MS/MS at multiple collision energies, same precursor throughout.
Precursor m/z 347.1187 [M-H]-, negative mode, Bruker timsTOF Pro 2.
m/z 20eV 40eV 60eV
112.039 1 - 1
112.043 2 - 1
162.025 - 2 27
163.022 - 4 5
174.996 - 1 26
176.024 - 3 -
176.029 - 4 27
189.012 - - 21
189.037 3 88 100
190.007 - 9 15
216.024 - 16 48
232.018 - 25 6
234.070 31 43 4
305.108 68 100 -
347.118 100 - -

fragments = 305.108 C14H17N4O2S-, 234.070 C11H12N3OS-, 232.018 C10H6N3O2S-, 216.024 C10H6N3OS-, 190.007 C8H4N3OS-, 189.012 C9H5N2OS-, 176.029 C8H6N3S-, 174.996 C8H3N2OS-
formula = C16H20N4O3S
smiles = CC(=O)NC(C)C(=O)Nc1ccc2nc(N3CCOCC3)sc2c1
name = 2-acetamido-N-[2-(morpholin-4-yl)-1,3-benzothiazol-6-yl]propanamide
